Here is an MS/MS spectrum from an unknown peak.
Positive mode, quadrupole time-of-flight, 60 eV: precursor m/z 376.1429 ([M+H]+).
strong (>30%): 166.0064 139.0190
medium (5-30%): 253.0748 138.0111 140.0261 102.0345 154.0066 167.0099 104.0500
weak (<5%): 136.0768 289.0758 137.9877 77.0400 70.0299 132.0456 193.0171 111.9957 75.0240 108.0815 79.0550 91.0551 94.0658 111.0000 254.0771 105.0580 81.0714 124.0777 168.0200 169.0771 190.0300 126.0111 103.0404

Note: [M+H]+ assumed; M = 376.1429 - 1.0073 = 375.1356 Da.
formula_candidates=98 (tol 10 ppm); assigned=C19H22ClN3O3; error=+1.7 ppm; rdbe=10
Formulas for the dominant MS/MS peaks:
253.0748 C12H14ClN2O2+, loss of C7H9NO
166.0064 C8H5ClNO+, loss of C11H18N2O2
154.0066 C7H5ClNO+, loss of C12H18N2O2
138.0111 C7H5ClN+, loss of C12H18N2O3
102.0345 C7H4N+, loss of C12H19ClN2O3
Putative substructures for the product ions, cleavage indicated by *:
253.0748 *CNc1ccc(C(=O)N2CCOCC2)c(Cl)c1
166.0064 *CNc1ccc(C(*)=O)c(Cl)c1
154.0066 *Nc1ccc(C(*)=O)c(Cl)c1
138.0111 *CNc1ccc(*)c(Cl)c1
Match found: C19H22ClN3O3 / C1CCCc2c(CNc3ccc(C(=O)N4CCOCC4)c(Cl)c3)noc21
